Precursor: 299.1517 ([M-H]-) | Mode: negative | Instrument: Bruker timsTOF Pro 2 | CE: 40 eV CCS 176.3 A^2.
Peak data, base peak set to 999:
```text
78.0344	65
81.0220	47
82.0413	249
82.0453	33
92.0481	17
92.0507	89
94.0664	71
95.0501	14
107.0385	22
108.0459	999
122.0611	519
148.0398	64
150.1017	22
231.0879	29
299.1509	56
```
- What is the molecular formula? C16H20N4O2
- Molecular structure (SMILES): Cc1cccn(CC(=O)Nc2ccnn2C2CCCC2)c1=O
